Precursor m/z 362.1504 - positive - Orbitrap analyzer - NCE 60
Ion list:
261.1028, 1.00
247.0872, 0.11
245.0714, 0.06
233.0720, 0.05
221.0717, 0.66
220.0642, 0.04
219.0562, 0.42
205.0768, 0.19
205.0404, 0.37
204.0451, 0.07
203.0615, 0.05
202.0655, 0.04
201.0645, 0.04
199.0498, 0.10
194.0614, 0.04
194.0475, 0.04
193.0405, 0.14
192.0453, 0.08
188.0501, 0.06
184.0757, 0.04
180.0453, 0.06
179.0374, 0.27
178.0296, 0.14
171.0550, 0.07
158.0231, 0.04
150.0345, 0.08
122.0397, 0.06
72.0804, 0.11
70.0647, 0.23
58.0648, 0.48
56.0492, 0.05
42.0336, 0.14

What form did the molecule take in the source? [M+H]+. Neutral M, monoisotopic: 361.1438. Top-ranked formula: C18H20FN3O4. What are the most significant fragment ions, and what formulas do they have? 221.0717 C11H10FN2O2+, 219.0562 C11H8FN2O2+, 205.0768 C11H10FN2O+, 205.0404 C10H6FN2O2+, 179.0374 C9H6FNO2+, 70.0647 C4H8N+, 58.0648 C3H8N+, 42.0336 C2H4N+. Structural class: Organoheterocyclic compounds > Quinolines and derivatives > Quinoline carboxylic acids. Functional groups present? carboxylic acid; tertiary amine; aniline nitrogen; benzene ring; pyridine; piperazine; aryl fluoride. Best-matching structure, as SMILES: CC1COc2c(N3CCN(C)CC3)c(F)cc3c(=O)c(C(=O)O)cn1c23. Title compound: Levofloxacin. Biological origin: Streptomyces hygroscopicus.
